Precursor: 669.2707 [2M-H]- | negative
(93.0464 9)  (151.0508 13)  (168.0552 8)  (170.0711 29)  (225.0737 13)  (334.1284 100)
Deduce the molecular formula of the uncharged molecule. C18H17N5O2. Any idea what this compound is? 3-[5-(2-cyclopropyl-1,3-oxazole-5-carbonyl)-3H,4H,5H,6H,7H-imidazo[4,5-c]pyridin-4-yl]pyridine. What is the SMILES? O=C(c1cnc(C2CC2)o1)N1CCc2nc[nH]c2C1c1cccnc1. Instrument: Bruker timsTOF Pro 2. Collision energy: 20/40/60 eV combined. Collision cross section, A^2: 248.9.
